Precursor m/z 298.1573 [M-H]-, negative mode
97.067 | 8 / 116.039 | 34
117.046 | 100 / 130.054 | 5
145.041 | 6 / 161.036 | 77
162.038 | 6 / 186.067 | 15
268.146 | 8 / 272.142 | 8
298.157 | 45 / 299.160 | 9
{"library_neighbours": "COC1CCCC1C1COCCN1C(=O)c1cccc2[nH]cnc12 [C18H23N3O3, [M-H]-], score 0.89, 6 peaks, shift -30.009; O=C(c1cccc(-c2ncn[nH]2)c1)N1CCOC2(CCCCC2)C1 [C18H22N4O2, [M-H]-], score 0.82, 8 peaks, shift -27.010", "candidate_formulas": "C17H21N3O2 (+4.0 ppm), C9H26ClN7S (-4.4 ppm), C12H27FNO4P (-5.3 ppm), C14H25N3O2S (-7.3 ppm), C12H19F2N7 (-8.1 ppm); 22 CHNOPSFCl formulas within 10 ppm", "formula": "C17H21N3O2", "smiles": "O=C(c1cccc2[nH]cnc12)N1CCOCC2(CCCC2)C1", "name": "10-(1H-1,3-benzodiazole-4-carbonyl)-7-oxa-10-azaspiro[4.6]undecane", "instrument": "Bruker timsTOF Pro 2", "collision_energy": "40 eV", "ccs": "171.3"}
